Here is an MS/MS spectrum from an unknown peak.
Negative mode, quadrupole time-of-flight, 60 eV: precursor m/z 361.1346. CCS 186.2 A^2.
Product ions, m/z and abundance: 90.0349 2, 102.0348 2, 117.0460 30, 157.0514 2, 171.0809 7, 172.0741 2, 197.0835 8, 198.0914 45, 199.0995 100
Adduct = [M-H]-
Neutral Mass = 362.1413
Formula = C17H22N4O3S
Smiles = O=S(=O)(CC1CCCCO1)Nc1ccccc1-c1nc(C2CC2)n[nH]1
